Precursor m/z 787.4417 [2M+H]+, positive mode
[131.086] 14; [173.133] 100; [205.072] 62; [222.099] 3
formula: C22H27N5O2
fragments: 205.072 C9H9N4O2+, 173.133 C13H17+, 131.086 C10H11+
groups: amide, benzene ring, pyrazole, pyrimidine
smiles: O=c1[nH]c(CCC(=O)NC2CCCc3ccc(C(C)C)cc32)nc2c1cnn2C
instrument: Bruker timsTOF Pro 2
collision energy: 60 eV
ccs: 278.4
